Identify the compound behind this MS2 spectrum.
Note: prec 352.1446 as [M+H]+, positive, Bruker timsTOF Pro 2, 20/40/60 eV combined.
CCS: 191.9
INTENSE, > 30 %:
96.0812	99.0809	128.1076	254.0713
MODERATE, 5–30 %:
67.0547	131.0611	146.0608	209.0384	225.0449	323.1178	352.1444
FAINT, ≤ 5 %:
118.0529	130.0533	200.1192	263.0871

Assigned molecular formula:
C15H21N5O3S
Molecular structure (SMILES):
n1(-c2ccc(S(C)(=O)=O)cc2)nnnc1CNC(COC)C1CC1
Identify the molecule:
(1-cyclopropyl-2-methoxyethyl)({[1-(4-methanesulfonylphenyl)-1H-1,2,3,4-tetrazol-5-yl]methyl})amine
